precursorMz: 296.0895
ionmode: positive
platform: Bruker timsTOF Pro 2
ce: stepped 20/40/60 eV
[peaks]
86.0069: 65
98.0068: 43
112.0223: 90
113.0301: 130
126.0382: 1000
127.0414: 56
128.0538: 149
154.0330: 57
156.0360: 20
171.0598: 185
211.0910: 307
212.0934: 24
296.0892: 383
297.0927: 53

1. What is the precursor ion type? [M+H]+
2. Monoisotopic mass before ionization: 295.0813
3. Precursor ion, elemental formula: C13H18N3OS2+
4. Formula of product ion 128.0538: C6H10NS+
5. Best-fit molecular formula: C13H17N3OS2
6. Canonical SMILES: CC(C)c1ncc(C(=O)NC(C)(C)c2nccs2)s1
